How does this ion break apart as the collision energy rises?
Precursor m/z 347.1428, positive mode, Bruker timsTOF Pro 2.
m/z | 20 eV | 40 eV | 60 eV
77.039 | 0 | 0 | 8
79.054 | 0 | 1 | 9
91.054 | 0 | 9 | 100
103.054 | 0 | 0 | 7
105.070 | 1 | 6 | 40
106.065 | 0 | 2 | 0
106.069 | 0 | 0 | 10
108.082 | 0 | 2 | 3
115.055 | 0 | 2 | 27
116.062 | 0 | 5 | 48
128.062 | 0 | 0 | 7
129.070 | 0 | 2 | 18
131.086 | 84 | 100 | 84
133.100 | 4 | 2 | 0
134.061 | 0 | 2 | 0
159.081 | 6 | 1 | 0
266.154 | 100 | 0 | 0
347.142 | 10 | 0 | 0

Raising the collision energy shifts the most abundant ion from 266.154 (C18H20NO+) to 91.054 (C7H7+).
What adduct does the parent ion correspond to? [M+H]+. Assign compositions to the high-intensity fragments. 266.154 C18H20NO+, 131.086 C10H11+, 129.070 C10H9+, 116.062 C9H8+, 115.055 C9H7+, 105.070 C8H9+, 91.054 C7H7+. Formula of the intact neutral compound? C18H22N2O3S. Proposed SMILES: Cc1ccc(CC(C)C(=O)Nc2cccc(CS(N)(=O)=O)c2)cc1.
